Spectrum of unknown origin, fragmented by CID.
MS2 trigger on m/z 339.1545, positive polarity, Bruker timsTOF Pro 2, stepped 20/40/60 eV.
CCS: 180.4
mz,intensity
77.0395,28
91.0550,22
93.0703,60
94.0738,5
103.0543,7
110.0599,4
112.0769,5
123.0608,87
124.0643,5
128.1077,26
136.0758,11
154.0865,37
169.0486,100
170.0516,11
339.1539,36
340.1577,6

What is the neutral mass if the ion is [M+H]+? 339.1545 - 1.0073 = 338.1472 Da.
Mass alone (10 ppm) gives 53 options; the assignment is C17H23FN2O2S, error +2.4 ppm, RDBE 7.
Assign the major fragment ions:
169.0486 C9H10FS+, loss of C8H14N2O2
154.0865 C8H12NO2+, loss of C9H12FNS
128.1077 C7H14NO+, loss of C10H10FNOS
123.0608 C8H8F+, loss of C9H16N2O2S
93.0703 C7H9+, loss of C10H15FN2O2S
Give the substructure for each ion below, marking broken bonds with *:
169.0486 *Cc1ccc(F)cc1CSC
154.0865 *C(=O)N1C2CCC1CC(O)C2
128.1077 *N1C2CCC1CC(O)C2
123.0608 *Cc1ccc(F)cc1C*
Answer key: N-({4-fluoro-2-[(methylsulfanyl)methyl]phenyl}methyl)-3-hydroxy-8-azabicyclo[3.2.1]octane-8-carboxamide (C17H23FN2O2S); SMILES CSCc1cc(F)ccc1CNC(=O)N1C2CCC1CC(O)C2
